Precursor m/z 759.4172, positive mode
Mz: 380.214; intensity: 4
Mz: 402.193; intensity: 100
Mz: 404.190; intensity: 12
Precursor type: [2M+H]+. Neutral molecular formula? C18H29N5O2S. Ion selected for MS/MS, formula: C36H59N10O4S2+. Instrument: Bruker timsTOF Pro 2. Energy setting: 40 eV. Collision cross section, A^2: 271.5.
